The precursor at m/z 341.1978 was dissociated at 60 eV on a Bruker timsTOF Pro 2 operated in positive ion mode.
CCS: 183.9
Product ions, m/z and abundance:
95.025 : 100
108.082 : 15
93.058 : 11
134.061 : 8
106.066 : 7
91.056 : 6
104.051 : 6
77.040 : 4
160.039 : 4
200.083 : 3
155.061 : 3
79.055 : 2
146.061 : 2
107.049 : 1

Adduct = [M+H]+
Diagnostic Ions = 77.040 = phenyl
Formula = C19H24N4O2
Smiles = CNC(=O)c1cccc(NC(=O)c2cnn(C3CCCCC3)c2)c1C
